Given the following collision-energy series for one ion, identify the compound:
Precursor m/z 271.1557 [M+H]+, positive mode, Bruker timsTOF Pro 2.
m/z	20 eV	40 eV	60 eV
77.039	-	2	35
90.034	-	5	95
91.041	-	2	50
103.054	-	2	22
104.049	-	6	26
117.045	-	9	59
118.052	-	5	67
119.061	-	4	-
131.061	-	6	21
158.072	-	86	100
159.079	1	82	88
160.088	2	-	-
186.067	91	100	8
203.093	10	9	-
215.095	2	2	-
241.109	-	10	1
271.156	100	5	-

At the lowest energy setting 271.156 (C15H19N4O+) is the base peak; at the highest, 158.072 (C9H8N3+) is.
Question: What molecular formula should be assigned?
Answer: C15H18N4O
Question: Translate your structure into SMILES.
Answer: Cc1nnc(-c2ccc(C(=O)NC3CC3(C)C)cc2)[nH]1
